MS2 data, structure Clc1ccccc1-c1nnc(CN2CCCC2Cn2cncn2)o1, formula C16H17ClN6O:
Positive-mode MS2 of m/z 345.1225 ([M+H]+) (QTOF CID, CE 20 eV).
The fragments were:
# TALL (> 30 %)
165.114 276.090
# MEDIUM (5–30 %)
96.081 139.088 345.123
CCS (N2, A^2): 180.5
